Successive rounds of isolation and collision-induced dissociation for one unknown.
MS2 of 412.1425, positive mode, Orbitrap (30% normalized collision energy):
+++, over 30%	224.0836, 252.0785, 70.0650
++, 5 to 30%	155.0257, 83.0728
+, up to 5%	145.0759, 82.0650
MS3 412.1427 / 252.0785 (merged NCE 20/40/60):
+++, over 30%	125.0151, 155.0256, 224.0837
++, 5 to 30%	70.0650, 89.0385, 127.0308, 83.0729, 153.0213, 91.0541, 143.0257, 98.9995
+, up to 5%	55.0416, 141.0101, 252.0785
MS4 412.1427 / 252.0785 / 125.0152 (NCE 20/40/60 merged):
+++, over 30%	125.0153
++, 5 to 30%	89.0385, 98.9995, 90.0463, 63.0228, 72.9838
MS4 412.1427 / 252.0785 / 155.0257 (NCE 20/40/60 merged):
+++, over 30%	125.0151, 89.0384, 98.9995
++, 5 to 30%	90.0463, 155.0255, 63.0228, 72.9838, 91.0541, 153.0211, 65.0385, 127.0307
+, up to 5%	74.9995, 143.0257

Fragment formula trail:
C22H23ClN3O3+, minus C9H8N2O gives C13H15ClNO2+, minus C6H9NO2 gives C7H6Cl+
C22H23ClN3O3+, minus C9H8N2O gives C13H15ClNO2+, minus C5H7NO gives C8H8ClO+
{"adduct": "[M+H]+", "formula": "C22H22ClN3O3", "smiles": "Cc1cccc(-c2noc(C3CCCN3C(=O)COc3ccc(Cl)cc3C)n2)c1", "name": "2-(4-CHLORO-2-METHYLPHENOXY)-1-{2-[3-(3-METHYLPHENYL)-1,2,4-OXADIAZOL-5-YL]PYRROLIDIN-1-YL}ETHAN-1-ONE"}
